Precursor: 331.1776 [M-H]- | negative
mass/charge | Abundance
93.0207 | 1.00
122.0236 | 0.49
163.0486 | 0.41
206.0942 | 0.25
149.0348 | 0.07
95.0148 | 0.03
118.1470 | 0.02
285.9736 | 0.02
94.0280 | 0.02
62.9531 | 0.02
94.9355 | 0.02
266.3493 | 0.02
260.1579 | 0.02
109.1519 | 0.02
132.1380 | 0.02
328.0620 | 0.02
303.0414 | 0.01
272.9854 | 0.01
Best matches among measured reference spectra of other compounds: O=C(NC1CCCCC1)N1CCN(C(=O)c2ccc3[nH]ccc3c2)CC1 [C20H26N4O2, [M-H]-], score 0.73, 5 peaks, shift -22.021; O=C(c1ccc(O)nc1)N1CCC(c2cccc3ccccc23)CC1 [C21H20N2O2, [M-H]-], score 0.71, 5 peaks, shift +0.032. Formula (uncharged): C17H24N4O3. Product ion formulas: 206.0942 C10H12N3O2-, 149.0348 C7H5N2O2-, 122.0236 C6H4NO2-. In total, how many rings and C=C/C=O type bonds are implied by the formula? 8. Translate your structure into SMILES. C1CCCC(NC(=O)N2CCN(C(=O)c3ccc(O)nc3)CC2)C1. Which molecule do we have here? N-cyclohexyl-4-(6-hydroxypyridine-3-carbonyl)piperazine-1-carboxamide. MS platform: Bruker timsTOF Pro 2. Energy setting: 60 eV. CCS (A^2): 193.1.
